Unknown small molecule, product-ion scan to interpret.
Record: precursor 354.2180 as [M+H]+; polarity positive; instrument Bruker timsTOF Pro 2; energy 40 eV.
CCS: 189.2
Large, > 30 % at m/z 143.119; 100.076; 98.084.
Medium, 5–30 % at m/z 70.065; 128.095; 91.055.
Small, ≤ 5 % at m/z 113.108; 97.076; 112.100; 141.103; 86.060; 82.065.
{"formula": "C21H27N3O2", "name": "N-benzyl-2-[4-(2-hydroxyethyl)piperazin-1-yl]-N-phenylacetamide", "smiles": "c1ccc(N(Cc2ccccc2)C(=O)CN2CCN(CCO)CC2)cc1"}
